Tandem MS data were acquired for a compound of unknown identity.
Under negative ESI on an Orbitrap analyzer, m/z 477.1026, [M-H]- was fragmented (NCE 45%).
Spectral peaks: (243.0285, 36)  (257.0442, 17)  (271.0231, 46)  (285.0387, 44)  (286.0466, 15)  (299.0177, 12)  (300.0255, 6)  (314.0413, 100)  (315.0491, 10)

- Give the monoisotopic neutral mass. 478.1111
- Precursor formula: C22H21O12-
- Annotated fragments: 314.0413 C16H10O7-, 285.0387 C15H9O6-, 271.0231 C14H7O6-
- formula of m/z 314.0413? C16H10O7-
- Determine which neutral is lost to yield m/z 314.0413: C6H11O5
- Which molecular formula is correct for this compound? C22H22O12
- DBE: 12
- Molecule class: Flavonoid glycosides
- From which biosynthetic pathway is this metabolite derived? Shikimates and Phenylpropanoids / Flavonoids
- Does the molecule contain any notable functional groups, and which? phenol, alcohol, methoxy, glycoside, benzene ring
- Proposed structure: COc1cc(-c2oc3cc(O)cc(O)c3c(=O)c2OC2OC(CO)C(O)C(O)C2O)ccc1O
- Substance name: Isorhamnetin 3-galactoside
